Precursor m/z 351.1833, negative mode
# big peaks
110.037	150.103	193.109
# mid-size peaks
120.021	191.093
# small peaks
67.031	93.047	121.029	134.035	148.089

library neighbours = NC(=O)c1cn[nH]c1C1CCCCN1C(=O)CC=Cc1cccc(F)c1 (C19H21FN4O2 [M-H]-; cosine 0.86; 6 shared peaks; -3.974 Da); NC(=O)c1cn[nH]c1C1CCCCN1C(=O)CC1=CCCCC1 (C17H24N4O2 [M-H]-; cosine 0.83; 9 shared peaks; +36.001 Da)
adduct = [M-H]-
formula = C20H24N4O2
fragments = 193.109 C9H13N4O-, 191.093 C9H11N4O-, 150.103 C8H12N3-, 148.089 C8H10N3-, 120.021 C5H2N3O-, 110.037 C4H4N3O-, 93.047 C5H5N2-
smiles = Cc1ccc(C=CCC(=O)N2CCCCC2c2[nH]ncc2C(N)=O)cc1
name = 5-{1-[4-(4-methylphenyl)but-3-enoyl]piperidin-2-yl}-1H-pyrazole-4-carboxamide
instrument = Bruker timsTOF Pro 2
collision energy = 60 eV
ccs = 192.3
